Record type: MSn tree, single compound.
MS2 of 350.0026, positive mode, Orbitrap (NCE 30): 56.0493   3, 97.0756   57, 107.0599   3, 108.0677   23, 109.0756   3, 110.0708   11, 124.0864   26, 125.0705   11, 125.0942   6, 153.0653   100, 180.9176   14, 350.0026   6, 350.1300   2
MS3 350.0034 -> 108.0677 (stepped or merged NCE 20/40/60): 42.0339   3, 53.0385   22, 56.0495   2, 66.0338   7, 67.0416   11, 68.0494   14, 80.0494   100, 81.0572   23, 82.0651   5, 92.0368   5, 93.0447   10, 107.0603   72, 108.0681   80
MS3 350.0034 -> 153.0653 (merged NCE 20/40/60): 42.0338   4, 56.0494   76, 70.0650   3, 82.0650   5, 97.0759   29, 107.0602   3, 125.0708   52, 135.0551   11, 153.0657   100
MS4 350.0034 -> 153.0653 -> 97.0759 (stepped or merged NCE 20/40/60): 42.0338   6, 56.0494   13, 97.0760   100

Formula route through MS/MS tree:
C11H13ClN3O4S2+ -(C5H5ClNO4S2)-> C6H8N2+
C11H13ClN3O4S2+ -(C4H4ClNO2S2)-> C7H9N2O2+ -(C2O2)-> C5H9N2+
- How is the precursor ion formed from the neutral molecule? [M+H]+
- What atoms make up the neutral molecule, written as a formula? C11H12ClN3O4S2
- Top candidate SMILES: c1(Cl)ccc(S(=O)(=O)NC(C(=O)O)c2cnn(C)c2C)s1
